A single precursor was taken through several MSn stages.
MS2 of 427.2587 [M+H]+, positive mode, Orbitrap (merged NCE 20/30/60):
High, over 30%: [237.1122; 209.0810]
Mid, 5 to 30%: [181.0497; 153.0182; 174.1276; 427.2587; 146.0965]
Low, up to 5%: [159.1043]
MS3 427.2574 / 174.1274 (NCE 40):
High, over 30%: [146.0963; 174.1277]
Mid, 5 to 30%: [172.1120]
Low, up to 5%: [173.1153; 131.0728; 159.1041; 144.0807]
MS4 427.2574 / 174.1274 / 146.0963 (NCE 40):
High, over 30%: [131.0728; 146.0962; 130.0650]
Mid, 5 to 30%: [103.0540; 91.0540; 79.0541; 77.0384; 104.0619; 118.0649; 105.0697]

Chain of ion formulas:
C25H35N2O4+, minus C13H19NO4 gives C12H16N+, minus C2H4 gives C10H12N+
Question: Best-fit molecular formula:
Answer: C25H34N2O4
Question: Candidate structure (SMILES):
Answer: O(CC)c1c(OCC)cc(C(=O)NCCc2ccc3c(c2)CCCN3C)cc1OCC
